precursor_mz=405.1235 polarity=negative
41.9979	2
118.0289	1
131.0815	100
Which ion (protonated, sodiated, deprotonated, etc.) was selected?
[M-H]-
Candidate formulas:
C16H24F2N4O2S2 (-0.2 ppm), C18H22N4O5S (-0.8 ppm), C12H27ClN4O7S (+4.6 ppm); 89 CHNOPSFCl formulas within 5 ppm
Elemental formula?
C18H22N4O5S
Structure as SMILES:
N(C(=O)Cc1csc(-c2ccccc2OC)n1)C(CCCNC(N)=O)C(=O)O
Instrument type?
Orbitrap ID-X
Collision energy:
60% (normalized)
